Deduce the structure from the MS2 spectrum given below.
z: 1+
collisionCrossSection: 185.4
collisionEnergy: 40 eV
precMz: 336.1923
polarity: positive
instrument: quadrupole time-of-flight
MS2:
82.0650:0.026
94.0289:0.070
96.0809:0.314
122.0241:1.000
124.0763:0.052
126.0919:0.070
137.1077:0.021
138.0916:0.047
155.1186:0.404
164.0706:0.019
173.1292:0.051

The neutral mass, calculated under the [M+H]+ assumption, is 336.1923 - 1.0073 = 335.1850 Da.
Accurate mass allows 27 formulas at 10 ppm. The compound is C17H25N3O4 (+1.5 ppm, 7 rings plus double bonds).
Subformula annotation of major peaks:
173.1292 C8H17N2O2+, loss of C9H9NO2
155.1186 C8H15N2O+, loss of C9H11NO3
126.0919 C7H12NO+, loss of C10H14N2O3
124.0763 C7H10NO+, loss of C10H16N2O3
122.0241 C6H4NO2+, loss of C11H22N2O2
96.0809 C6H10N+, loss of C11H16N2O4
94.0289 C5H4NO+, loss of C12H22N2O3
Everything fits O(c1ccc(C(=O)N2CCCC(O)(CC(=O)NC)C2)cn1)C(C)C, a C17H25N3O4 molecule.
